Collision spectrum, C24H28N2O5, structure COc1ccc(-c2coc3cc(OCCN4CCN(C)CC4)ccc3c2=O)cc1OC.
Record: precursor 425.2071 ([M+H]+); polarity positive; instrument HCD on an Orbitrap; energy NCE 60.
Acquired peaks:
127.1225:100[C7H15N2+] 84.0804:43[C5H10N+] 70.0647:41[C4H8N+] 58.0648:9[C3H8N+] 98.0834:8[C5H10N2+] 56.0492:4[C3H6N+] 112.0991:3[C6H12N2+]
